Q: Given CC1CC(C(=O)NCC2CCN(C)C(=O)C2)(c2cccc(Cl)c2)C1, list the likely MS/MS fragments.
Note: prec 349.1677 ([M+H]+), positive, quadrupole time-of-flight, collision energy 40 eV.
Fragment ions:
# mass/charge|Int.
70.065|94
91.054|20
115.054|6
125.015|14
126.092|29
128.062|7
129.070|23
143.086|50
143.118|11
144.094|93
151.031|39
179.063|100
188.107|9
